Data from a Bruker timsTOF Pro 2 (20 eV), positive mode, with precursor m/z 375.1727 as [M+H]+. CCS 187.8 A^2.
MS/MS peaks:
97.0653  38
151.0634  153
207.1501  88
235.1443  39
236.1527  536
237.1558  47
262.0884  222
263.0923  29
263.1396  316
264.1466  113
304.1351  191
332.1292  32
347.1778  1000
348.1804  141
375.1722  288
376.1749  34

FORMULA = C20H23FN2O4
GROUPS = amide; lactam; benzene ring; piperazine; furan; aryl fluoride
SMILES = CCCC1(C)C(=O)NCCN1C(=O)c1ccc(COc2ccc(F)cc2)o1
